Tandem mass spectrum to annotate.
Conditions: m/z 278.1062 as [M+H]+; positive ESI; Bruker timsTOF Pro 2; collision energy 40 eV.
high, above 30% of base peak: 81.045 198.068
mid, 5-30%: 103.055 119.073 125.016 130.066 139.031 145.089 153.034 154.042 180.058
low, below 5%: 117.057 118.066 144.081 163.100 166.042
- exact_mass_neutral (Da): 277.0982
- Determine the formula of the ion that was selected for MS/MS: C14H17ClN3O+
- Product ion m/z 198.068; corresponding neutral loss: C4H4N2
- Any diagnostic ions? 125.016 = chlorobenzyl
- What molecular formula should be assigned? C14H16ClN3O
- Determine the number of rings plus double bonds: 8
- Substructures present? tertiary amine, benzene ring, morpholine, imidazole, aryl chloride
- Compound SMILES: Clc1ccc(C2CN(Cc3c[nH]cn3)CCO2)cc1
